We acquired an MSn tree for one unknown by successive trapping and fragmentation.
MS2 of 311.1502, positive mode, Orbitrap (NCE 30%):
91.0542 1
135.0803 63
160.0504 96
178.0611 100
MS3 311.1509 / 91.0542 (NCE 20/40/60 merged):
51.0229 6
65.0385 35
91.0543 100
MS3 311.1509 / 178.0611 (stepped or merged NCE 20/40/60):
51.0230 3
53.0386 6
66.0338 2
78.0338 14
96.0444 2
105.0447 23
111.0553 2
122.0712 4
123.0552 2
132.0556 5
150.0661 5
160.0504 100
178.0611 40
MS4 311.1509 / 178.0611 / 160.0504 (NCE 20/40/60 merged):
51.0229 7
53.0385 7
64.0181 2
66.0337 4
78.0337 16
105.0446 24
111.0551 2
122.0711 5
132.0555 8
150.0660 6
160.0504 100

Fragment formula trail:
C17H19N4O2+, minus C10H12N4O2 gives C7H7+
1. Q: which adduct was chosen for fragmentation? [M+H]+
2. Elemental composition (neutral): C17H18N4O2
3. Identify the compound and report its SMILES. COc1cc(C)cc(CNC(=O)c2cnn3ccc(C)nc23)c1
